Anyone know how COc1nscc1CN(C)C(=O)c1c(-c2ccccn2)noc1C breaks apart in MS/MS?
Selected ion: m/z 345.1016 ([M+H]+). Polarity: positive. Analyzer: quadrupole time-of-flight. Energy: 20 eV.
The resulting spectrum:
(101.006, 3)
(128.017, 100) <C5H6NOS+>
(187.050, 62) <C10H7N2O2+>
(288.081, 5)
(345.102, 20) <C16H17N4O3S+>
